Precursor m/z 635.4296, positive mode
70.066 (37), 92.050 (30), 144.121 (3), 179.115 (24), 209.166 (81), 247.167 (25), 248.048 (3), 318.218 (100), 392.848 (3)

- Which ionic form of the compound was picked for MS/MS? [2M+H]+
- Empirical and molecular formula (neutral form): C18H27N3O2
- What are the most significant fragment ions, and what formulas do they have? 318.218 C18H28N3O2+; 209.166 C12H21N2O+; 70.066 C4H8N+
- RDBE: 7
- Name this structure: N-(4-{[(2R,3S)-2-(pyridin-4-yl)oxan-3-yl]amino}cyclohexyl)acetamide
- Output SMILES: CC(=O)NC1CCC(NC2CCCOC2c2ccncc2)CC1
- Which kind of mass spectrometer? Bruker timsTOF Pro 2
- CE: 60 eV
- CCS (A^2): 261.0
